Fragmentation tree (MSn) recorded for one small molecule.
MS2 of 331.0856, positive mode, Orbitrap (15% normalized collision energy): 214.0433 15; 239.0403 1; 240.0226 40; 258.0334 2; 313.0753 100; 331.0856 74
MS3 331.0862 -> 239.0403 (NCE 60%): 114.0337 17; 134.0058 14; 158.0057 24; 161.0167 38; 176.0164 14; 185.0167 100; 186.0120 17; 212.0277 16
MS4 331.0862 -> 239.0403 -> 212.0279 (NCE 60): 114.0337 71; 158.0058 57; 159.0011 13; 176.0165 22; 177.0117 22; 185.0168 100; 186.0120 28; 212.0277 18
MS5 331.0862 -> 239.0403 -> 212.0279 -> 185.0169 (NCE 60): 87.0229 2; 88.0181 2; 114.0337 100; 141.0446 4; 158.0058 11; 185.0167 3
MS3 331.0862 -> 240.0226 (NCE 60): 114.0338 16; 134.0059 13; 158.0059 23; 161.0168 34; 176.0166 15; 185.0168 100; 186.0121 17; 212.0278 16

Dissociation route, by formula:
C15H15N4O3S+ -(C3H9NO2)-> C12H6N3OS+
ADDUCT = [M+H]+
FORMULA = C15H14N4O3S
SMILES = O=C(NC(CO)CO)c1nccnc1-c1nc2ccccc2s1
